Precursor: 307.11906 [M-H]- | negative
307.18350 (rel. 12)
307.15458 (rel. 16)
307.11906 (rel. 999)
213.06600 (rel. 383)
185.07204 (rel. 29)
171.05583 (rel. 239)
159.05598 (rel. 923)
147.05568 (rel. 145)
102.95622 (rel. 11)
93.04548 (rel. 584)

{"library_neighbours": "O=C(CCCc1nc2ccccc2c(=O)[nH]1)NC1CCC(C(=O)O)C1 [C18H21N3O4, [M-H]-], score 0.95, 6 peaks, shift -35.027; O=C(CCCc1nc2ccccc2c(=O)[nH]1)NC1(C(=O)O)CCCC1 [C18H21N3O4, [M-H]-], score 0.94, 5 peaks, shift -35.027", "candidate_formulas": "C9H20N6O4S (-1.1 ppm), C10H13FN10O (+1.8 ppm), C17H16N4O2 (-3.2 ppm), C10H21N4O5P (+4.5 ppm); 19 CHNOPSFCl formulas within 5 ppm", "formula": "C17H16N4O2", "precursor_ion": "C17H15N4O2-", "fragments": "213.06600 C12H9N2O2-; 171.05583 C10H7N2O-; 159.05598 C9H7N2O-; 147.05568 C8H7N2O-; 93.04548 C5H5N2-", "smiles": "O=C(CCCc1nc(=O)c2ccccc2[nH]1)Nc1ccncc1", "instrument": "Orbitrap ID-X", "collision_energy": "NCE 20/30/45/60 merged"}
